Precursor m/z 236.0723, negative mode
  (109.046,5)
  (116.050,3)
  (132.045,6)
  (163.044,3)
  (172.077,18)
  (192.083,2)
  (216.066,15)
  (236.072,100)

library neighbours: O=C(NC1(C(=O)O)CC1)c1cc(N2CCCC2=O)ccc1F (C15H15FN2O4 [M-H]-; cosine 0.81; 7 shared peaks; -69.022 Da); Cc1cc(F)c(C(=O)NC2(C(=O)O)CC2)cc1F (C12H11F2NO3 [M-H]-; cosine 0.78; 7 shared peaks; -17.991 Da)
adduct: [M-H]-
formula: C12H12FNO3
fragments: 216.066 C12H10NO3-, 172.077 C11H10NO-, 132.045 C8H6NO-
neutral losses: FH (hydrogen fluoride) to 216.066
smiles: Cc1ccc(F)c(C(=O)NC2(C(=O)O)CC2)c1
instrument: Orbitrap ID-X
collision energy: 20% (normalized)
